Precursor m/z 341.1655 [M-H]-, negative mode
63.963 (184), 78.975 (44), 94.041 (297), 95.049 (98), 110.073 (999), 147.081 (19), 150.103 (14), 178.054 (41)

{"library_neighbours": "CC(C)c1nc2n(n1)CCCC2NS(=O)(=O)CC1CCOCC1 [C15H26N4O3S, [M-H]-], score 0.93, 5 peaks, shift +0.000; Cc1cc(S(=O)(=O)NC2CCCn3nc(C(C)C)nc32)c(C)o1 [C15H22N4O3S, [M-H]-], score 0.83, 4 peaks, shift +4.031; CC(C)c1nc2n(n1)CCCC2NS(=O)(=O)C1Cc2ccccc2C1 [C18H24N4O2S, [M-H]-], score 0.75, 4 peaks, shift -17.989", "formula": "C15H26N4O3S", "precursor_ion": "C15H25N4O3S-", "fragments": "178.054 C6H12NO3S-; 110.073 C5H8N3-; 94.041 C4H4N3-; 78.975 HNO2S-; 63.963 O2S-", "smiles": "CC(C)c1nc2n(n1)CCCC2NS(=O)(=O)CC1CCCCO1", "instrument": "Bruker timsTOF Pro 2", "collision_energy": "60 eV", "ccs": "183.8"}
